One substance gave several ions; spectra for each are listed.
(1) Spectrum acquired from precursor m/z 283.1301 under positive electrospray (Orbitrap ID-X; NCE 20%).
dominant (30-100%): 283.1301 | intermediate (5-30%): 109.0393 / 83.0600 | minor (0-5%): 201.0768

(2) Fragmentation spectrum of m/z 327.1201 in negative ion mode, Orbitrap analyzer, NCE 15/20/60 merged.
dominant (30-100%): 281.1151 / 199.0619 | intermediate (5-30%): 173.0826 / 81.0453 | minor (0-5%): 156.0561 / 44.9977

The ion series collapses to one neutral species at 282.1228 from 283.1301 as [M+H]+, 282.1219 from 327.1201 as [M+HCOO]-.
formula	C14H14N6O
fragments	from the [M+HCOO]- precursor, 281.1151 C14H13N6O-; 199.0619 C10H7N4O-; 173.0826 C9H9N4-; 156.0561 C9H6N3-; 81.0453 C4H5N2-
smiles	[nH]1nc(-c2cccc(NC(=O)c3cnn(C)c3)c2)nc1C
